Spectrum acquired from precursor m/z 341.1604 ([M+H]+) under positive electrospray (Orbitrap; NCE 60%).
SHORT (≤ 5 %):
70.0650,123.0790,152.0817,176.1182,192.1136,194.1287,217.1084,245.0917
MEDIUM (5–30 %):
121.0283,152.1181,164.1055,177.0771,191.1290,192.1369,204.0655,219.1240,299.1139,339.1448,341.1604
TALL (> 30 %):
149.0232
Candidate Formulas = C18H20N4O3 (-1.2 ppm), C13H21ClN8O (+1.3 ppm), C12H21N8O2P (+1.8 ppm), C13H23F3N4OS (-3.9 ppm), C11H25FN6OS2 (+4.7 ppm); 26 CHNOPSFCl formulas within 5 ppm
Formula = C18H20N4O3
Fragments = 299.1139 C15H15N4O3+, 219.1240 C11H15N4O+, 192.1369 C10H16N4+, 191.1290 C10H15N4+, 177.0771 C8H9N4O+, 164.1055 C8H12N4+, 149.0232 C8H5O3+, 121.0283 C7H5O2+
Diagnostic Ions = 70.0650 = pyrrolinium (proline/pyrrolidine immonium)
Smiles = Cc1nc(N2CCCC2)nc(C)c1NC(=O)c1ccc2c(c1)OCO2
